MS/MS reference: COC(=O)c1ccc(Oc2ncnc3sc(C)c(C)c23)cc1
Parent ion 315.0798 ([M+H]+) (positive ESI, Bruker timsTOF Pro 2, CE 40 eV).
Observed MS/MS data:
30-100%:
126.038, 154.033
5-30%:
92.050, 93.057, 99.026, 135.045, 156.030, 162.056, 315.080
0-5%:
103.018, 128.033, 163.054, 181.043
Collision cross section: 177.1
